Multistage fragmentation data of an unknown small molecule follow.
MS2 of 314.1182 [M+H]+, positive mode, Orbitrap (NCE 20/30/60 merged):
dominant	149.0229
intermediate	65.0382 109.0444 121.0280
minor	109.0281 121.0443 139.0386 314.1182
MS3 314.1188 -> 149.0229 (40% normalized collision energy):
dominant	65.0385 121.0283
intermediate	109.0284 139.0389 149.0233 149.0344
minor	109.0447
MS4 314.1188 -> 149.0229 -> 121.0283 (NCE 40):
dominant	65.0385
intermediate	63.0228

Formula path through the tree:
C18H17FNO3+ -(C10H12FN)-> C8H5O3+ -(CO)-> C7H5O2+
FORMULA	C18H16FNO3
SMILES	O=C(NCC1(c2ccc(F)cc2)CC1)c1ccc2c(c1)OCO2
